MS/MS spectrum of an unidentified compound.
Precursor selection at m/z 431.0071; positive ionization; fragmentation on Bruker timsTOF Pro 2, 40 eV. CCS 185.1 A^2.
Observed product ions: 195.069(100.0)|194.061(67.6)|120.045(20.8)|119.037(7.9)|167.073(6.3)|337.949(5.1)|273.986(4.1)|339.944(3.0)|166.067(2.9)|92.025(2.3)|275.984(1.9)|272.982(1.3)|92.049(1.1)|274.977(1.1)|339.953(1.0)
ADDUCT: [M+H]+
NEUTRAL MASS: 429.9987
PRECURSOR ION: C19H16BrN2O3S+
FRAGMENTS: 195.069 C13H9NO+, 194.061 C13H8NO+, 120.045 C7H6NO+
FORMULA: C19H15BrN2O3S
RDBE: 13
GROUPS: amide; aniline nitrogen; sulfonamide; benzene ring; aryl bromide
SMILES: O=C(Nc1ccccc1)c1ccccc1NS(=O)(=O)c1ccccc1Br
